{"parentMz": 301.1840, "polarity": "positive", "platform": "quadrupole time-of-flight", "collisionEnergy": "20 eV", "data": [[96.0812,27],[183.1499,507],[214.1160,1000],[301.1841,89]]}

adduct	[M+H]+
neutral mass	300.1762
formula	C14H22F2N4O
fragments	214.1160 C10H14F2N3+, 183.1499 C10H19N2O+
rdbe	5
groups	amide, tertiary amine, piperidine, imidazole
smiles	CCNC(=O)CC1CCCCN1Cc1nccn1C(F)F
